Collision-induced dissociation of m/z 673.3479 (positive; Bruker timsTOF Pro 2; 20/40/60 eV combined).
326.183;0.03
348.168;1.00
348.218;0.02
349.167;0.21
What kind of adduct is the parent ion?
[2M+Na]+
Deduce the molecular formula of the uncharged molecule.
C19H23N3O2
Fragment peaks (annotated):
348.168 C19H23N3NaO2+
rdbe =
10
